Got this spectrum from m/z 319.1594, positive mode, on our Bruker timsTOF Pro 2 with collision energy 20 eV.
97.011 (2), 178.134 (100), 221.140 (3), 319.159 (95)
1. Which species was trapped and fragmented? [M+H]+
2. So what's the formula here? C16H22N4OS
3. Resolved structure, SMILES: CC(C(=O)NCc1cccs1)N1CCCC(c2ccn[nH]2)C1
4. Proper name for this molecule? 2-[3-(1H-pyrazol-5-yl)piperidin-1-yl]-N-[(thiophen-2-yl)methyl]propanamide
